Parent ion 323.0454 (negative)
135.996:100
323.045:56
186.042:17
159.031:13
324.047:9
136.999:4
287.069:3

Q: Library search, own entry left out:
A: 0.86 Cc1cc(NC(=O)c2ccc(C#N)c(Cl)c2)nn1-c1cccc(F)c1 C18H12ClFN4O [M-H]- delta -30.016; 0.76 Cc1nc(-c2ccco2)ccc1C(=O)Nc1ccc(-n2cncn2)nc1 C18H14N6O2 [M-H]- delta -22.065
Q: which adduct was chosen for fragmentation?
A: [M-H]-
Q: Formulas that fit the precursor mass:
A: C15H9ClN6O (+0.1 ppm), C10H19Cl2FO6 (-4.9 ppm), C11H15F2N2O3PS (+5.5 ppm); 99 CHNOPSFCl formulas within 10 ppm
Q: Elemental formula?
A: C15H9ClN6O
Q: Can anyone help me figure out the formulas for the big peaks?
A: 287.069 C15H7N6O-, 186.042 C8H4N5O-, 135.996 C7H3ClN-
Q: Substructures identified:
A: amide; nitrile; benzene ring; pyrazole; pyrimidine; aryl chloride
Q: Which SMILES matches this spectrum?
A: N#Cc1ccc(Cl)c(C(=O)Nc2cnn(-c3ncccn3)c2)c1
Q: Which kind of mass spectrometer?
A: Bruker timsTOF Pro 2
Q: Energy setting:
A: 20 eV
Q: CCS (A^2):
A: 177.5
